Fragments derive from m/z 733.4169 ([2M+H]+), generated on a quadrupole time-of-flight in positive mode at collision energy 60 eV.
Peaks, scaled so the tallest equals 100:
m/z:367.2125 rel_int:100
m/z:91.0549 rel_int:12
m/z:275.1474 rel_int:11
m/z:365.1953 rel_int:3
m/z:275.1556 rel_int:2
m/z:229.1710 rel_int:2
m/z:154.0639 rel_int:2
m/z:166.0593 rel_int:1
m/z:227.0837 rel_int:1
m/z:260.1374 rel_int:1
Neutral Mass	366.2056
Precursor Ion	C42H53N8O4+
Fragments	367.2125 C21H27N4O2+, 365.1953 C21H25N4O2+, 91.0549 C7H7+
Formula	C21H26N4O2
Rdbe	11
Groups	amide; methoxy; tertiary amine; benzene ring; piperidine; pyrrolidine
Smiles	COc1ccc(C(=O)N2CCC3(CCN(Cc4ccccc4)C3)CC2)nn1
Name	2-benzyl-8-(6-methoxypyridazine-3-carbonyl)-2,8-diazaspiro[4.5]decane
